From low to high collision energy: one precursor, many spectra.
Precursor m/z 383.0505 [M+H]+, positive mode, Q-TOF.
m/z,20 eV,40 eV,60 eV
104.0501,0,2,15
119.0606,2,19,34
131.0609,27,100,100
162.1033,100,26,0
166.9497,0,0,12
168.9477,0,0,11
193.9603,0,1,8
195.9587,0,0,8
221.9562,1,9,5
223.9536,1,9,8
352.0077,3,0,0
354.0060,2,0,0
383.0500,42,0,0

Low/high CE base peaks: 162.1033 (C9H12N3+) / 131.0609 (C8H7N2+).
{"fragments": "162.1033 C9H12N3+, 131.0609 C8H7N2+, 119.0606 C7H7N2+", "formula": "C18H15BrN4O", "smiles": "CN(Cc1nc2ccccc2[nH]1)C(=O)c1cc2cc(Br)ccc2[nH]1"}
